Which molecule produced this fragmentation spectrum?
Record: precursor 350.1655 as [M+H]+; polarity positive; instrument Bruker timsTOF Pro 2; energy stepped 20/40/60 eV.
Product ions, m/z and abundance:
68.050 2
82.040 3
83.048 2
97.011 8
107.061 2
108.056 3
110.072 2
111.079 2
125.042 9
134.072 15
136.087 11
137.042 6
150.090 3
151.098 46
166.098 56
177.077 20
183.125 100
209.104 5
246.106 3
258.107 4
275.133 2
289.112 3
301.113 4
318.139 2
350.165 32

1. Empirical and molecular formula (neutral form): C16H23N5O2S
2. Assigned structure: COCc1nc2n(n1)CCCC2NC(=O)NCC(C)c1cccs1
3. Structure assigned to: 3-[2-(methoxymethyl)-5H,6H,7H,8H-[1,2,4]triazolo[1,5-a]pyridin-8-yl]-1-[2-(thiophen-2-yl)propyl]urea
